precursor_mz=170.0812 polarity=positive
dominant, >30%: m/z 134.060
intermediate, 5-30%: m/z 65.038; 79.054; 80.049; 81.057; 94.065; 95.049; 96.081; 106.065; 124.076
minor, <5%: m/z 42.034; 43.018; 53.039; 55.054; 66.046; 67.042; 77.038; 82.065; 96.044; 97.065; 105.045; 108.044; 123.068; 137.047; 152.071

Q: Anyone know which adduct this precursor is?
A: [M+H]+
Q: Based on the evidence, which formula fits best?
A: C8H11NO3
Q: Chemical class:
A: Organoheterocyclic compounds > Pyridines and derivatives > Pyridoxines
Q: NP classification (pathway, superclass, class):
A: Alkaloids > Nicotinic acid alkaloids > Pyridine alkaloids
Q: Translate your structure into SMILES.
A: Cc1ncc(CO)c(CO)c1O
Q: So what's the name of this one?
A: pyridoxine
Q: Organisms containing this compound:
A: Homo sapiens, Escherichia coli
Q: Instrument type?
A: Orbitrap ID-X
Q: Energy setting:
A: NCE 60%
